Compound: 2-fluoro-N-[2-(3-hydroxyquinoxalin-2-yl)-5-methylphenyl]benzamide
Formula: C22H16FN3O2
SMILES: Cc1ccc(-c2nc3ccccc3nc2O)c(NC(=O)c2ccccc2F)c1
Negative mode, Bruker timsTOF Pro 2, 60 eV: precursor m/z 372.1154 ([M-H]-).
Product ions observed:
232.088: 100 C15H10N3-
75.024: 87 C6H3-
95.030: 63 C6H4F-
231.080: 27
248.083: 8 C15H10N3O-
326.109: 4 C21H13FN3-
133.041: 4
132.033: 4
